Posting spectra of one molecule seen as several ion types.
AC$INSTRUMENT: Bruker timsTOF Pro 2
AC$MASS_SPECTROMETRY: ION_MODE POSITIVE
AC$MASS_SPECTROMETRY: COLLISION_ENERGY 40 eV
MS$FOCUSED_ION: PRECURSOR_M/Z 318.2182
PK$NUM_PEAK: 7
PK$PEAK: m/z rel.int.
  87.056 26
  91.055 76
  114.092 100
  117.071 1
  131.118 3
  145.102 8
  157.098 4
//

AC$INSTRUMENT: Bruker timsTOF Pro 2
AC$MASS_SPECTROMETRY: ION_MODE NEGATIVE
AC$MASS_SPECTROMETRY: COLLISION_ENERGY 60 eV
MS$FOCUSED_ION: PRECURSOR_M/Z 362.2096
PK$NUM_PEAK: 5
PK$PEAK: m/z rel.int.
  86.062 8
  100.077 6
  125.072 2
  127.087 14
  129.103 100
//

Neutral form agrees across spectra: 317.2109 from 318.2182 as [M+H]+; 317.2114 from 362.2096 as [M+HCOO]-.
Formula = C18H27N3O2
Fragments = from the [M+HCOO]- precursor, 129.103 C6H13N2O-; 127.087 C6H11N2O-; 100.077 C5H10NO-; 86.062 C4H8NO-
Smiles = O=C(NCCNC(=O)C(C)C)NC(c1ccccc1)C1CCC1
Name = N-[2-({[cyclobutyl(phenyl)methyl]carbamoyl}amino)ethyl]-2-methylpropanamide
